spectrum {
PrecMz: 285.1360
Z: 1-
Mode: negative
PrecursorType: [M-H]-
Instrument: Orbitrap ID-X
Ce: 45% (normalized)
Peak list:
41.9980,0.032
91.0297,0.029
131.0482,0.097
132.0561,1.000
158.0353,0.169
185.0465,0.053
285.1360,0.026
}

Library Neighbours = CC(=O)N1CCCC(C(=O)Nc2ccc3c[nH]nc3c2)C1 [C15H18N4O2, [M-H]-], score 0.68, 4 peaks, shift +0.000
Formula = C15H18N4O2
Fragments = 158.0353 C8H4N3O-; 132.0561 C7H6N3-; 131.0482 C7H5N3-
Groups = amide; pyridine; pyrazole
Smiles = CC1(C)OCC2CC21NC(=O)c1cnn2ccc(N)cc12
